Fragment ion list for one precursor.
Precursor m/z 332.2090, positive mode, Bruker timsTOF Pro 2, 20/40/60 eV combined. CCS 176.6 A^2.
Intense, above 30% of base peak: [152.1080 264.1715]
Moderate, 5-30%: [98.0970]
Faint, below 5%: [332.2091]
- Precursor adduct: [M+H]+
- Enter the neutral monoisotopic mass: 331.2008
- Deduce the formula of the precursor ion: C17H26N5O2+
- What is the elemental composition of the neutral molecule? C17H25N5O2
- Determine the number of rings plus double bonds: 8
- Proposed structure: CCCc1noc(CCC(=O)N2CCCCC2Cn2cccn2)n1
